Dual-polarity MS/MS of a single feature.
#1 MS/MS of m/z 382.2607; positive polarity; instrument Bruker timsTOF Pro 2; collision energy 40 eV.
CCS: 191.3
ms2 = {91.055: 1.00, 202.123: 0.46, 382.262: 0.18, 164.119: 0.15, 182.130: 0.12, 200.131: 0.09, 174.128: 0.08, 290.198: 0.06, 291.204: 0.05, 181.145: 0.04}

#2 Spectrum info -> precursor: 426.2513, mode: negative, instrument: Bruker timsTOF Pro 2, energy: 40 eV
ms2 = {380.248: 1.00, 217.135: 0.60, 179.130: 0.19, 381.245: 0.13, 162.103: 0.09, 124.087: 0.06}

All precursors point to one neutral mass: 381.2534 from 382.2607 as [M+H]+; 381.2531 from 426.2513 as [M+HCOO]-.
Q: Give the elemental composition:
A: C22H31N5O
Q: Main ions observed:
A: from the [M+H]+ precursor, 202.123 C13H16NO+; 200.131 C13H16N2+; 174.128 C12H16N+; 164.119 C9H14N3+; 91.055 C7H7+
Q: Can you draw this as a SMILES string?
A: CC(C)c1nnc2n1CC(NC(=O)C1CCN(Cc3ccccc3)CC1)CC2
